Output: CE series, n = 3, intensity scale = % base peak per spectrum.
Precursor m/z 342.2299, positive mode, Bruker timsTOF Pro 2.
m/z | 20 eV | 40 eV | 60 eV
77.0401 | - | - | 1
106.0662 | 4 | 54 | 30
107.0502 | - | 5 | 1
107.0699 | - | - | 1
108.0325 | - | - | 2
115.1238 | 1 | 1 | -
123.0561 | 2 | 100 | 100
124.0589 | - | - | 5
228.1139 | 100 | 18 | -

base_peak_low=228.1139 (C13H14N3O+); base_peak_high=123.0561 (C6H7N2O+)
Adduct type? [M+H]+
For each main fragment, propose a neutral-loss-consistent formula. 228.1139 C13H14N3O+, 123.0561 C6H7N2O+, 106.0662 C7H8N+
What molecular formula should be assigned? C19H27N5O
What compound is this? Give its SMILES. CCc1cc(C(=O)Nc2ccc(CN3CCN(CC)CC3)cc2)[nH]n1
